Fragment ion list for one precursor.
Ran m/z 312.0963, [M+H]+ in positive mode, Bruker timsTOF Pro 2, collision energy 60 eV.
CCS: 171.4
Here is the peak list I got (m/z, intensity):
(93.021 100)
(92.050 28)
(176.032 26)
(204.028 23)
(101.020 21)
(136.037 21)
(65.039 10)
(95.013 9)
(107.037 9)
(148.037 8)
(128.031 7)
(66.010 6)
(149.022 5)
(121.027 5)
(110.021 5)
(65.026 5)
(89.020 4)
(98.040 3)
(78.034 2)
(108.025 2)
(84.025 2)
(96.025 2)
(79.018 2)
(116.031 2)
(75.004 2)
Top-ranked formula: C14H12F3N3O2
Connectivity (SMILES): Cc1cccc(NC(=O)c2ccc(OCC(F)(F)F)nc2)n1
